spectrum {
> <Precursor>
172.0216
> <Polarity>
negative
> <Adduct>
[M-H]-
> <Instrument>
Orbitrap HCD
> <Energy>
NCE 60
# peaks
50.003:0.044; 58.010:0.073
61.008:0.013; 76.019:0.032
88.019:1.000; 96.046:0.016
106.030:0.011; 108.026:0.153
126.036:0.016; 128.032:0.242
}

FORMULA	C7H5F2NO2
SMILES	O=C(O)c1ccc(C(F)F)nc1
NAME	6-(DIFLUOROMETHYL)NICOTINIC ACID
